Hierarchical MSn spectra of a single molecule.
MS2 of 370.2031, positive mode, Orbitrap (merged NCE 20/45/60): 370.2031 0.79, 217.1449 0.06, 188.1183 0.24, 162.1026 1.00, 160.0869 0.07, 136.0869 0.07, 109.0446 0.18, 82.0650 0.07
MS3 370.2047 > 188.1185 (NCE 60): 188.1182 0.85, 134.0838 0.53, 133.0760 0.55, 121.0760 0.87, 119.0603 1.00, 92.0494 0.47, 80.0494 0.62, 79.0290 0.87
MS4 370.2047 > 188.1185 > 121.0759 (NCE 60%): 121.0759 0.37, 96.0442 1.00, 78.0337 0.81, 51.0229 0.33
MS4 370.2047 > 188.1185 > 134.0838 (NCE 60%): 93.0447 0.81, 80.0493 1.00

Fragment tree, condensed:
C20H25FN5O+ -(C9H11FN2O)-> C11H14N3+ -(C4H5N)-> C7H9N2+
C20H25FN5O+ -(C9H11FN2O)-> C11H14N3+ -(C3H4N)-> C8H10N2+
ADDUCT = [M+H]+
FORMULA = C20H24FN5O
SMILES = O=C(CN1CCN(c2ccc(C3CC3)nn2)CC1)NCc1ccc(F)cc1
